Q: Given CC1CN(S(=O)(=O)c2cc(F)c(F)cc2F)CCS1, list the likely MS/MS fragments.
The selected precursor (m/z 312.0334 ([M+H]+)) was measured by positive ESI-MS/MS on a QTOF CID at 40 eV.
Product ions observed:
msms = {70.0655: (35, "C4H8N+"), 88.0218: (100, "C3H6NS+"), 102.0379: (41, "C4H8NS+"), 116.0530: (21, "C5H10NS+"), 117.0606: (14, "C5H11NS+"), 131.0094: (42, "C6H2F3+"), 147.0056: 42, 194.9726: (51, "C6H2F3O2S+")}
Ion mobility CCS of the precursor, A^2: 157.1
